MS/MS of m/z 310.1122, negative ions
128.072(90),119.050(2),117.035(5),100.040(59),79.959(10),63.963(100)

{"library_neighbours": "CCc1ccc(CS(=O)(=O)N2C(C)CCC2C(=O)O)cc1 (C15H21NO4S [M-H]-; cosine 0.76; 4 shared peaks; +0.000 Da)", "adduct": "[M-H]-", "formula": "C15H21NO4S", "smiles": "CCc1ccc(CS(=O)(=O)N(CC(=O)O)C2CCC2)cc1", "name": "2-[N-cyclobutyl(4-ethylphenyl)methanesulfonamido]acetic acid", "instrument": "Bruker timsTOF Pro 2", "collision_energy": "60 eV", "ccs": "173.2"}
